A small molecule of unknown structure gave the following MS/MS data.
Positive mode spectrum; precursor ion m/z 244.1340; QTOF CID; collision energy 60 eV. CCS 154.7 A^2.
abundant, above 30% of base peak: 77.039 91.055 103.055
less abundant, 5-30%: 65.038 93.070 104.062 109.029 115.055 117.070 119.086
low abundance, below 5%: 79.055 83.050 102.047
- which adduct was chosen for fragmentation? [M+H]+
- Identify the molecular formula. C15H17NO2
- Molecular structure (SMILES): c1cccc(C)c1C(C)NC(=O)c1ccoc1C
